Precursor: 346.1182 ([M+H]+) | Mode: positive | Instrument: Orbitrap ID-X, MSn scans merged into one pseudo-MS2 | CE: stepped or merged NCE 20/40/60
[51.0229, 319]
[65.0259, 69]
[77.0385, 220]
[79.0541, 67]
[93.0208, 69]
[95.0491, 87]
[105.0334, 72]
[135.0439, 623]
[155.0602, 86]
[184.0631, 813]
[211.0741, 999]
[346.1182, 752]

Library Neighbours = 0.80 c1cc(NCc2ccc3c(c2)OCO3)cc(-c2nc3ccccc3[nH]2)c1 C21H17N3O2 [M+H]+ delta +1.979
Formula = C20H15N3O3
Smiles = c1cnc2nc(-c3ccc(NCc4ccc5c(c4)OCO5)cc3)oc2c1
